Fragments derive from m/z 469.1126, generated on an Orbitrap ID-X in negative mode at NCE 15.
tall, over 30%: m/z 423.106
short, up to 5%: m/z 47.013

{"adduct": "[M+HCOO]-", "candidate_formulas": "C12H13F5N10O2 (+0.2 ppm), C19H19ClF6N2 (+0.7 ppm), C22H15F3N4O2 (-0.7 ppm), C25H14F2N4O (+2.0 ppm), C28H13FN4 (+4.7 ppm); 121 CHNOPSFCl formulas within 5 ppm", "formula": "C22H15F3N4O2", "neutral_losses": "CH2O2 (formic acid from the adduct) to 423.106", "rdbe": "16", "smiles": "Nc1nccc(Oc2ccc3c(C(=O)Nc4cccc(C(F)(F)F)c4)cccc3c2)n1"}
